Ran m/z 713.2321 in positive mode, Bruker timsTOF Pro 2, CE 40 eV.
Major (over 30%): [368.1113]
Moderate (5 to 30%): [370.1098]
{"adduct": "[2M+Na]+", "formula": "C16H21F2NO3S"}
